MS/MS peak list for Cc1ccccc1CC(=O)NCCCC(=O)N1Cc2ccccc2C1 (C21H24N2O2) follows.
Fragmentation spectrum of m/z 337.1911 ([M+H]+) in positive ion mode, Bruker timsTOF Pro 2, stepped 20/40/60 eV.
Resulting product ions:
* 77.039   5
* 79.054   3
* 86.060   81
* 87.044   6
* 91.054   13
* 93.070   4
* 105.070   36
* 118.065   10
* 119.049   9
* 120.081   25
* 146.060   56
* 187.123   17
* 188.107   100
* 205.134   7
* 218.118   9
* 337.192   34
